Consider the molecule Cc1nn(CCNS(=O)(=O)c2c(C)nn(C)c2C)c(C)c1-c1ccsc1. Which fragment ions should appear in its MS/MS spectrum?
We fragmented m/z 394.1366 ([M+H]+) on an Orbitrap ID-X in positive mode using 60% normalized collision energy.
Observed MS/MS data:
>30%: [191.0638, 111.0915]
5-30%: [56.0494, 173.0380, 109.0105, 220.0906, 150.0362]
<5%: [125.0708]
